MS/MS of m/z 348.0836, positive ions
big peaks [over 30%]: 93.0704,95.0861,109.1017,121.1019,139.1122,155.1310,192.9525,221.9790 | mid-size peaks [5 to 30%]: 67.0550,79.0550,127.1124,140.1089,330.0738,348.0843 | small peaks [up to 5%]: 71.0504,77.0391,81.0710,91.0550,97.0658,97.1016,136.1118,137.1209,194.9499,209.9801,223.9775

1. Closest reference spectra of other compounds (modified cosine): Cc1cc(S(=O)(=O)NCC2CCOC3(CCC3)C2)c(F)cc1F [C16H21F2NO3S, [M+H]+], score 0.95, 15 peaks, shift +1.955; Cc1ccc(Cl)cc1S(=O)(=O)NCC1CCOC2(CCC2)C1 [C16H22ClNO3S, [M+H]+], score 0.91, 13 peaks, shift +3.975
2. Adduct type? [M+H]+
3. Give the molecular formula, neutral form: C15H19ClFNO3S
4. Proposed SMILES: Clc1ccc(S(=O)(=O)NCC2CCOC3(CCC3)C2)c(F)c1
5. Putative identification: 4-chloro-2-fluoro-N-({5-oxaspiro[3.5]nonan-8-yl}methyl)benzene-1-sulfonamide
6. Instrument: Bruker timsTOF Pro 2
7. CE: 20 eV
8. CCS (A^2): 253.3
